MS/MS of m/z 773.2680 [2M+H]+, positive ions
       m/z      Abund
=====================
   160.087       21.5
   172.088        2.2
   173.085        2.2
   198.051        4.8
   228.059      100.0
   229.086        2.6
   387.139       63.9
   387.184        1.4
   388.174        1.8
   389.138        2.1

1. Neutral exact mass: 386.1310
2. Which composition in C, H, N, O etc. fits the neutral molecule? C20H20ClFN4O
3. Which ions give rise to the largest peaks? 228.059 C11H12ClFNO+, 160.087 C9H10N3+
4. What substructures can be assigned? tertiary amine; benzene ring; morpholine; aryl fluoride; aryl chloride
5. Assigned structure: Cn1c(CN2CCOC(c3ccc(F)c(Cl)c3)C2)nnc1-c1ccccc1
6. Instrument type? Bruker timsTOF Pro 2
7. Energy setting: 60 eV
8. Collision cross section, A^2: 260.6
